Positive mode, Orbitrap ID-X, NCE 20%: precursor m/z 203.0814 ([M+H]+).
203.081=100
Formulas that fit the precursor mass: C11H10N2O2 (-0.5 ppm), C8H14ClF3 (+2.5 ppm), C6H11ClN6 (+3.7 ppm)
Suggest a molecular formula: C11H10N2O2
The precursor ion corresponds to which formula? C11H11N2O2+
